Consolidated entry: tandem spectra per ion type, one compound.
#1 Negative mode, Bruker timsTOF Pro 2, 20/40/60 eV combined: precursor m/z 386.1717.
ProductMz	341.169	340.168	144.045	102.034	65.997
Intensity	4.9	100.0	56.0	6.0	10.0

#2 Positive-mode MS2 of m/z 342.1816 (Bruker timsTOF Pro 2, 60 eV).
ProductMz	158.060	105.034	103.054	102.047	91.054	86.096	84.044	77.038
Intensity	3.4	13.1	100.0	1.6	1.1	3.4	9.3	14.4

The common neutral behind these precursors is 341.1735 from 386.1717 as [M+HCOO]-; 341.1743 from 342.1816 as [M+H]+.
1. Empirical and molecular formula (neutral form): C19H23N3O3
2. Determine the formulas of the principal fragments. from the [M+HCOO]- precursor, 340.168 C19H22N3O3-; 144.045 C9H6NO-; 65.997 C3NO-
3. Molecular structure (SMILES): CC(C)CN1CC(C(=O)NCc2ncc(-c3ccccc3)o2)CC1=O
